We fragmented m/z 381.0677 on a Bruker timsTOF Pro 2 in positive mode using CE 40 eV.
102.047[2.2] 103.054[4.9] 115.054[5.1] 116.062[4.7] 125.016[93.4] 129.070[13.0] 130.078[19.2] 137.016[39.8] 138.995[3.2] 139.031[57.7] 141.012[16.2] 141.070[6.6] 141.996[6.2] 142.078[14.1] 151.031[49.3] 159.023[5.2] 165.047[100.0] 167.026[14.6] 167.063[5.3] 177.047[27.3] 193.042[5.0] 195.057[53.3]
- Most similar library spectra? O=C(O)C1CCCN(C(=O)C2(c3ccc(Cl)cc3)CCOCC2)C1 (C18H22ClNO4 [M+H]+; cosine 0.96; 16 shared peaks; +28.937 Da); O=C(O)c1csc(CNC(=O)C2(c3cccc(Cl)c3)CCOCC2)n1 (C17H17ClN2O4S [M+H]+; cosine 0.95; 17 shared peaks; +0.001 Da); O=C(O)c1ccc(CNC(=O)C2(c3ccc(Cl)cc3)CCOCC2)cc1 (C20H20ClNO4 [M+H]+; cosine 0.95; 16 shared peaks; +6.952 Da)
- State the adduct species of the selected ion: [M+H]+
- Which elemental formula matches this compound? C17H17ClN2O4S
- Major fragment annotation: 165.047 C10H10Cl+; 139.031 C8H8Cl+; 125.016 C7H6Cl+
- Any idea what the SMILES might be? O=C(O)c1csc(CNC(=O)C2(c3ccc(Cl)cc3)CCOCC2)n1
